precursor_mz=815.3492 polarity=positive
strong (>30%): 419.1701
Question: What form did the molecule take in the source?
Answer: [2M+Na]+
Question: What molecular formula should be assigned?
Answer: C21H24N4O4
Question: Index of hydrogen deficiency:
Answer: 12
Question: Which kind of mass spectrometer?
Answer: Bruker timsTOF Pro 2
Question: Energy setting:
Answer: 40 eV
Question: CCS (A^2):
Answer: 284.5
